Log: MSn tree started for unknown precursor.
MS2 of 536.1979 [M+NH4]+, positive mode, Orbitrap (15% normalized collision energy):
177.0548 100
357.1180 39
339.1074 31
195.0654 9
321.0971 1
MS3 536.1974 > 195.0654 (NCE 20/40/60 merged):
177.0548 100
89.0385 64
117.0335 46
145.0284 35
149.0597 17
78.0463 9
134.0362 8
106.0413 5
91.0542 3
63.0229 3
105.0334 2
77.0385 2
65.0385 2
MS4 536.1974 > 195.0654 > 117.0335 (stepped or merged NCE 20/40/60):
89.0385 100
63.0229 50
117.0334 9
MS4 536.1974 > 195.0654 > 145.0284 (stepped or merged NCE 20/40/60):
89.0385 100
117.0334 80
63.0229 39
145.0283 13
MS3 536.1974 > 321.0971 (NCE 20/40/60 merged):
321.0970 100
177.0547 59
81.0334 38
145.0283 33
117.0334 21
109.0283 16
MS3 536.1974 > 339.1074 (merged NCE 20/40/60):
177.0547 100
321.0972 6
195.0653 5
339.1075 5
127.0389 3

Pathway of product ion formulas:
C22H34NO14+ -(C12H23NO10)-> C10H11O4+ -(C2H6O3)-> C8H5O+
C22H34NO14+ -(C12H23NO10)-> C10H11O4+ -(CH6O2)-> C9H5O2+
C22H34NO14+ -(C6H17NO7)-> C16H17O7+
C22H34NO14+ -(C6H15NO6)-> C16H19O8+
Q: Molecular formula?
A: C22H30O14
Q: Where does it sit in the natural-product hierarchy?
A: Shikimates and Phenylpropanoids / Phenylpropanoids (C6-C3) / Cinnamic acids and derivatives
Q: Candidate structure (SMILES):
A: COc1cc(C=CC(=O)OCC2OC(OC3(CO)OC(CO)C(O)C3O)C(O)C(O)C2O)ccc1O
Q: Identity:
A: Arillatose B
Q: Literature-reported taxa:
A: Beta vulgaris
